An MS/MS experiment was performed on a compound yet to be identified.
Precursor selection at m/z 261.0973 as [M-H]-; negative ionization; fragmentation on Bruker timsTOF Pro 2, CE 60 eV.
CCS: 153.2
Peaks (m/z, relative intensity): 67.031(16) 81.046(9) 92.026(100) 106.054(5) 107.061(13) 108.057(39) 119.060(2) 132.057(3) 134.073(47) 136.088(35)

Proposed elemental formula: C10H13F3N4O
Compound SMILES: O=C(NCC(F)(F)F)N1CCCC1c1ccn[nH]1
